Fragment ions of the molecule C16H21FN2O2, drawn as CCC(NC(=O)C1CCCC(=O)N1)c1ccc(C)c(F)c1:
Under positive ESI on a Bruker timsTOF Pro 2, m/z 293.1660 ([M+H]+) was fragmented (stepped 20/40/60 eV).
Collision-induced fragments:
m_z:77.039 int:7.2
m_z:98.060 int:18.2
m_z:103.055 int:7.5
m_z:123.061 int:100.0
m_z:143.083 int:19.1
m_z:151.093 int:29.1
